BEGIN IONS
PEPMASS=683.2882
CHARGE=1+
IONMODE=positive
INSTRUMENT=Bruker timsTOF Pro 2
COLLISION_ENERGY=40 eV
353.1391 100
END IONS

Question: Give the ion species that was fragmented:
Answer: [2M+Na]+
Question: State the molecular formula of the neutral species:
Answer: C17H19FN4O2
